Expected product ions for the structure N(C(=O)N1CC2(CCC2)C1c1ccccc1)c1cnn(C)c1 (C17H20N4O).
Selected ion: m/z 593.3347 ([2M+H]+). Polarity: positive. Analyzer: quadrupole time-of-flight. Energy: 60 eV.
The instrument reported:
91.055 10
124.050 100
129.069 10
157.101 2
297.172 4
